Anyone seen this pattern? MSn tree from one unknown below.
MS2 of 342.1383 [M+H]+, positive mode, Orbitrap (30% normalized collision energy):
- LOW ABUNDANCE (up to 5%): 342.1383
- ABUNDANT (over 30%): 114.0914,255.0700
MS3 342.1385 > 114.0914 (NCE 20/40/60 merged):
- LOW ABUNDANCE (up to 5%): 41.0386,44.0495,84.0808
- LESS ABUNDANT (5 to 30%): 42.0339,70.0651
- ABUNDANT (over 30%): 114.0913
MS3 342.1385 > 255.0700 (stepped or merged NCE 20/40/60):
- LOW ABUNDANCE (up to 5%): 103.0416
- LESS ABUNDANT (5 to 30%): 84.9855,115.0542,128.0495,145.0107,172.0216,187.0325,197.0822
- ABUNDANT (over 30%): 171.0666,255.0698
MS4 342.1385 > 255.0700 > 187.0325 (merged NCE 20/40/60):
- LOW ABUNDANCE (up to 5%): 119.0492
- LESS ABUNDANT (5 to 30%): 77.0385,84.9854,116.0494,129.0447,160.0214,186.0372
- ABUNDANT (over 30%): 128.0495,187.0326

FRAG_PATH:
C17H20N5OS+ -(C11H8N4S)-> C6H12NO+
C17H20N5OS+ -(C4H9NO)-> C13H11N4S+
Q: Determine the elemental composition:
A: C17H19N5OS
Q: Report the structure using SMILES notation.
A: c1ccc(-c2cc(SCCN3CCOCC3)n3ncnc3n2)cc1
